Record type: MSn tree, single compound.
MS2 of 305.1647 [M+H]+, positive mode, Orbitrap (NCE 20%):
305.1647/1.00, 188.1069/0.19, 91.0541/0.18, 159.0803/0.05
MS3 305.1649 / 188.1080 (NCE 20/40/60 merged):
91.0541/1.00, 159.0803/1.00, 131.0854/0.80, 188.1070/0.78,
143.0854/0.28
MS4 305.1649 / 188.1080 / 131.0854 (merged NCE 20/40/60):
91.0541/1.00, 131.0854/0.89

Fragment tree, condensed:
C20H21N2O+, minus C8H7N gives C12H14NO+, minus C2H3NO gives C10H11+
Q: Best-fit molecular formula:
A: C20H20N2O
Q: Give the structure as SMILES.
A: N#CC1OC2(CCN(Cc3ccccc3)CC2)c2ccccc21
